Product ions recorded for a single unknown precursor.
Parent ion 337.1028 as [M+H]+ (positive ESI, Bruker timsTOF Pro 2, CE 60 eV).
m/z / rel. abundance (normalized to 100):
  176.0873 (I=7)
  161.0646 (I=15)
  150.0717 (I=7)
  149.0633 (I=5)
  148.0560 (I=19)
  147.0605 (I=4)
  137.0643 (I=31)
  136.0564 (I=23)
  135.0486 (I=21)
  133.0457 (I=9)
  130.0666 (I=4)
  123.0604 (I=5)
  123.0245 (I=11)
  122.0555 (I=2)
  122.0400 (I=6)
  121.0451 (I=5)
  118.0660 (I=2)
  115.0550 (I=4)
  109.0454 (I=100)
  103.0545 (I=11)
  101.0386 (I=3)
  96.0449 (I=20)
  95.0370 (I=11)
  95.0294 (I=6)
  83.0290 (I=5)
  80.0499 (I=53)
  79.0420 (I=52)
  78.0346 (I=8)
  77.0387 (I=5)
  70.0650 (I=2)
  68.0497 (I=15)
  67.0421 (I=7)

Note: [M+H]+ assumed; M = 337.1028 - 1.0073 = 336.0955 Da.
Accurate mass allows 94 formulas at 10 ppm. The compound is C16H17FN2O3S (+3.4 ppm, 9 rings plus double bonds).
Subformula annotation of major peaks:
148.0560 C9H7FN+, loss of C7H11NO3S
136.0564 C8H7FN+, loss of C8H11NO3S
109.0454 C7H6F+, loss of C9H12N2O3S; fluorobenzyl
96.0449 C5H6NO+, loss of C11H12FNO2S
80.0499 C5H6N+, loss of C11H12FNO3S
79.0420 C5H5N+, loss of C11H13FNO3S
68.0497 C4H6N+, loss of C12H12FNO3S
Pretty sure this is CC1CN(S(=O)(=O)c2cccnc2)CC(c2ccc(F)cc2)O1 - formula checks out as C16H17FN2O3S.
